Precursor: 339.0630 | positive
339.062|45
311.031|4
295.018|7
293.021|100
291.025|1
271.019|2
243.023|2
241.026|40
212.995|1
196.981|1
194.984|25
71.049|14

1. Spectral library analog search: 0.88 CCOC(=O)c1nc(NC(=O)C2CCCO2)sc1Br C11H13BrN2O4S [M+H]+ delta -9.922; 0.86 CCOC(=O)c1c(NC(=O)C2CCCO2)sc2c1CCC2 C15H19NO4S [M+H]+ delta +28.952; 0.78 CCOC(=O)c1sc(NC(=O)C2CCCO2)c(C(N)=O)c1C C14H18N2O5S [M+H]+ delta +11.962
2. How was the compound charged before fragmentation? [M+H]+
3. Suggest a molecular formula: C12H13F3N2O4S
4. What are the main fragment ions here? 311.031 C10H10F3N2O4S+, 293.021 C10H8F3N2O3S+, 241.026 C7H8F3N2O2S+, 194.984 C5H2F3N2OS+, 71.049 C4H7O+
5. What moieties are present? ester, amide, thiazole, trifluoromethyl
6. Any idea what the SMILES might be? CCOC(=O)c1nc(NC(=O)C2CCCO2)sc1C(F)(F)F
7. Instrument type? Bruker timsTOF Pro 2
8. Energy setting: 20 eV
9. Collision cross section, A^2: 169.0
